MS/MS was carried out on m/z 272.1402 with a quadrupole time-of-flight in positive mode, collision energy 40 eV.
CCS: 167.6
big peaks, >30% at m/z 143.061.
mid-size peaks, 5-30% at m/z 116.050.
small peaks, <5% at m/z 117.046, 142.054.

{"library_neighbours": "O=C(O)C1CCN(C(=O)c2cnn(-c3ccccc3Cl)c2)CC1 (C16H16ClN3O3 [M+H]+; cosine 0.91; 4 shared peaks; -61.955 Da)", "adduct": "[M+H]+", "candidate_formulas": "C7H19ClFN7O (+2.1 ppm), C15H17N3O2 (+3.1 ppm), C10H17F4N3O (+7.9 ppm); 18 CHNOPSFCl formulas within 10 ppm", "formula": "C15H17N3O2", "fragments": "143.061 C9H7N2+, 142.054 C9H6N2+", "smiles": "O=C(O)C1CCCN(Cc2ccc3nccnc3c2)C1"}
